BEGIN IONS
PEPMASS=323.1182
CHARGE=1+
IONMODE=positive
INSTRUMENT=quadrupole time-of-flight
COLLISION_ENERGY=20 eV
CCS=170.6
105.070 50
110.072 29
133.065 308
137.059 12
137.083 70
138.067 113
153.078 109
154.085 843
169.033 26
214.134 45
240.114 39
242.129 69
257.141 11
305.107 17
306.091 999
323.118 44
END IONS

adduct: [M+H]+
formula: C14H18N4O3S
groups: amide, sulfonamide, benzene ring, pyrazole
smiles: C(N)(=O)c1nn(CC)cc1NS(=O)(=O)c1ccc(C)cc1C
